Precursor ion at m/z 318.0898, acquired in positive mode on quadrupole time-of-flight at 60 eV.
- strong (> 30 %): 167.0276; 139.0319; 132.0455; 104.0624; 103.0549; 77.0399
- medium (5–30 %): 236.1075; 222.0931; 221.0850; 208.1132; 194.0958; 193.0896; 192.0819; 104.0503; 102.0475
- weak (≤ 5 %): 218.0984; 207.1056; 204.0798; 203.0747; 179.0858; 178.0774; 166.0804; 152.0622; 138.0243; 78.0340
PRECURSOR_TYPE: [M+H]+
Which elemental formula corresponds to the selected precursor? C17H17ClNO3+
Which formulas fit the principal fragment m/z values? 167.0276 C9H8ClO+; 139.0319 C8H8Cl+; 132.0455 C8H6NO+; 103.0549 C8H7+; 77.0399 C6H5+
Identify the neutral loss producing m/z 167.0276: C8H9NO2
Are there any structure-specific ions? 77.0399 = phenyl
Composition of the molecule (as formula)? C17H16ClNO3
Q: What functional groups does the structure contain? carboxylic acid; amide; benzene ring; aryl chloride
Assigned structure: N(C(=O)c1cc(C)c(C)cc1Cl)c1cccc(CC(=O)O)c1
